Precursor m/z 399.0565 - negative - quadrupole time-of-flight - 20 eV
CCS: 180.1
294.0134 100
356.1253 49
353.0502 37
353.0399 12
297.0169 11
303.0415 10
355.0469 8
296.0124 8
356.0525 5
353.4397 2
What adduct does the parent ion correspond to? [M+HCOO]-. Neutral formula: C15H19BrN2O3. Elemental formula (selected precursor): C16H20BrN2O5-. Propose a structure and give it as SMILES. Cc1c(Br)cccc1C(=O)N1CCCC(O)(CC(N)=O)C1.
